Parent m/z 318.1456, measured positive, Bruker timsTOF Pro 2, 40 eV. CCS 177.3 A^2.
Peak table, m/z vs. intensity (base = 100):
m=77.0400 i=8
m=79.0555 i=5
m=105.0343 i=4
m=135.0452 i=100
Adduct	[M+H]+
Formula	C16H19N3O4
Smiles	Cc1nnc(C2CN(Cc3cccc4c3OCO4)CC(C)O2)o1
